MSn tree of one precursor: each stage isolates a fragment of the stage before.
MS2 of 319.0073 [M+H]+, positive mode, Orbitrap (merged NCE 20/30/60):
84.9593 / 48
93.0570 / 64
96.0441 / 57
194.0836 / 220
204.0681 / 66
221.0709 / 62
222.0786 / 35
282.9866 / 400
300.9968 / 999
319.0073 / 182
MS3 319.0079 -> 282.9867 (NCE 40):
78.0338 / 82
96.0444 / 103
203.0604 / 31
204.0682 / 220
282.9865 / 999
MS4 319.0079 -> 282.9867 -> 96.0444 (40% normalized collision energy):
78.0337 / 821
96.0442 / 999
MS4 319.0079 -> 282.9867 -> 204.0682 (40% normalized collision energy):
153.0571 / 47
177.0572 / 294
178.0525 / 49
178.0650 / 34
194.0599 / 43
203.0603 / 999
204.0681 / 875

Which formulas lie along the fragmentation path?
C14H12BrN2O2+ -(H4O2)-> C14H8BrN2+ -(Br)-> C14H8N2+
MolecularFormula:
C14H11BrN2O2
Class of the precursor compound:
Indolines
Propose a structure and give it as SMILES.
O=C1Nc2ccc(Br)cc2C1(O)Cc1ccccn1
